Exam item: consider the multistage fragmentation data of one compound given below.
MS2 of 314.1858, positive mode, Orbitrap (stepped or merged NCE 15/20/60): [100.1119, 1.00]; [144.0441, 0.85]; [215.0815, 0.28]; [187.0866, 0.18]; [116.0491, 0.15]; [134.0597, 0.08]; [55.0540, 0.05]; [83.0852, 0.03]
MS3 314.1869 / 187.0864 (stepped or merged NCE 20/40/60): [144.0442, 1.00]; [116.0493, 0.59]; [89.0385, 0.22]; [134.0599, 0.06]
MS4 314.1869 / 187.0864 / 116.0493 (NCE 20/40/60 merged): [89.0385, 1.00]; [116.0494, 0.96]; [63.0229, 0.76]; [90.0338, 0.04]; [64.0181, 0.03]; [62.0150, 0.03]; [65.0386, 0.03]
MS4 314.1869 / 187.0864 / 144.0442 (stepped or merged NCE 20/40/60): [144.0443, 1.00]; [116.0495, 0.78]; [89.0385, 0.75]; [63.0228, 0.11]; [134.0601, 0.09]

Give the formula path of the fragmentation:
C18H24N3O2+, minus C7H13NO gives C11H11N2O+, minus C3H5NO gives C8H6N+
C18H24N3O2+, minus C7H13NO gives C11H11N2O+, minus C2H5N gives C9H6NO+
- Precursor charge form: [M+H]+
- Formula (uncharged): C18H23N3O2
- Best-matching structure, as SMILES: c1cccc2cc(C(=O)NC(C)C(=O)N3CCCCC3C)cn12
- Identify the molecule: N-[1-(2-methylpiperidin-1-yl)-1-oxopropan-2-yl]indolizine-2-carboxamide
